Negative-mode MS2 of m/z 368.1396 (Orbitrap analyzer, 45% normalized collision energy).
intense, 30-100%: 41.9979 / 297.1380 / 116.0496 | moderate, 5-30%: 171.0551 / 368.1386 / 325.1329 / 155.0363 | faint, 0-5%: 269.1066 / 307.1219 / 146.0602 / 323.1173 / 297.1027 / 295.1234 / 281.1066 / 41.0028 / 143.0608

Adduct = [M-H]-
Formula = C23H19N3O2
Precursor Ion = C23H18N3O2-
